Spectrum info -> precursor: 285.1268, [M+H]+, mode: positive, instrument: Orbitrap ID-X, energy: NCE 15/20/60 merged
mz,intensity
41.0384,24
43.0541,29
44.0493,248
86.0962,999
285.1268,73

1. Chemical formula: C13H20N2O3S
2. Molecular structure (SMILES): CCCNC(C)C(=O)Nc1c(C)csc1C(=O)OC
3. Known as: Articaine
